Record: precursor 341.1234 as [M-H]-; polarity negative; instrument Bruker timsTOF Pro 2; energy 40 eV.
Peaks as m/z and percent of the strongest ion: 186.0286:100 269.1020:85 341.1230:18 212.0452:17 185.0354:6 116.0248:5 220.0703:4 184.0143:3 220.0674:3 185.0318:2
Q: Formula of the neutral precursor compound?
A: C15H17F3N4O2
Q: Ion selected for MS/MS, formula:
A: C15H16F3N4O2-
Q: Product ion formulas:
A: 269.1020 C12H12F3N4-; 212.0452 C9H5F3N3-; 186.0286 C7H3F3N3-; 116.0248 C6H2N3-
Q: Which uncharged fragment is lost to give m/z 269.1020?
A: C3H4O2
Q: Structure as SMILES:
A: C1CN(C(=O)COC)CCC1Nc1nc(C(F)(F)F)ccc1C#N
